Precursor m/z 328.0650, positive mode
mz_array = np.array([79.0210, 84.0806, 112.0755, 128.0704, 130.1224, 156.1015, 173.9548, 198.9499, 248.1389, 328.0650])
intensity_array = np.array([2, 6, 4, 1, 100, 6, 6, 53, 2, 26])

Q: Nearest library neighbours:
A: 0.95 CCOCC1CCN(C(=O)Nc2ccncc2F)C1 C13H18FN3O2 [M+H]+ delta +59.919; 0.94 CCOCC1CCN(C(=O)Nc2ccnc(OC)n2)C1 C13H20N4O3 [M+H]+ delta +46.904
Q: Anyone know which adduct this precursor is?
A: [M+H]+
Q: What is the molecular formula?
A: C13H18BrN3O2
Q: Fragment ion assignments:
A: 198.9499 C6H4BrN2O+, 156.1015 C8H14NO2+, 130.1224 C7H16NO+, 112.0755 C6H10NO+, 84.0806 C5H10N+
Q: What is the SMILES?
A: CCOCC1CCN(C(=O)Nc2ccncc2Br)C1
Q: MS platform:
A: Orbitrap ID-X
Q: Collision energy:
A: 20% (normalized)
